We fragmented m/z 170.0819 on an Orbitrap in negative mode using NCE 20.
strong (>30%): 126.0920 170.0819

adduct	[M-H]-
formula	C8H13NO3
neutral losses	CO2 (carbon dioxide) to 126.0920
groups	carboxylic acid, lactam
smiles	CCN1C(=O)CCC1CC(=O)O
